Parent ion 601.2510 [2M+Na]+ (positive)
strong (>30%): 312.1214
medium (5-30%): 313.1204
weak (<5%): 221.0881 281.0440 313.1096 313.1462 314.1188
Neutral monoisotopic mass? 289.1314. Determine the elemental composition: C16H19NO4. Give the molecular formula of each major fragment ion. 312.1214 C16H19NNaO4+. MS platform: Bruker timsTOF Pro 2. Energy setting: 40 eV. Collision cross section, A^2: 233.8.
